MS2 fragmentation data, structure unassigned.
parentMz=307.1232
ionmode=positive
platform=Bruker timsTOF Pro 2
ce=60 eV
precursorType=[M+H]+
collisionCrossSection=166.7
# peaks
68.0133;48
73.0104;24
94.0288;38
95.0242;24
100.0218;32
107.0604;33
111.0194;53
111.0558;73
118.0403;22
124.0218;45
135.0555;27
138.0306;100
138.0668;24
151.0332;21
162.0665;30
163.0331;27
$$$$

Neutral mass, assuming [M+H]+: 307.1232 - 1.0073 = 306.1159 Da.
43 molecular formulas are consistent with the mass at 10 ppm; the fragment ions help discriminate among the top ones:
C11H19FN4O3S -0.9 ppm, 87%
C12H23N2O3PS -2.5 ppm, 92%
C14H18N4O2S +2.9 ppm, 100%
C11H16F2N4O4 +6.4 ppm, 88%
C11H14N8O3 -9.7 ppm, 80%
Of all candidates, C14H18N4O2S explains the product ions best (+2.9 ppm, RDBE 8).
Major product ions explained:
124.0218 C6H6NS+, loss of C8H13N3O2
111.0558 C5H7N2O+, loss of C9H12N2OS
107.0604 C6H7N2+, loss of C8H12N2O2S
100.0218 C4H6NS+, loss of C10H13N3O2
94.0288 C5H4NO+, loss of C9H15N3OS
Product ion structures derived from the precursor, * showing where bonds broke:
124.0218 *CC(*)c1nc(C)cs1
111.0558 *COc1cc(*)ncn1
100.0218 *c1nc(C)cs1
Note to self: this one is CCOc1cc(N2CCOC(c3nc(C)cs3)C2)ncn1, C14H18N4O2S.
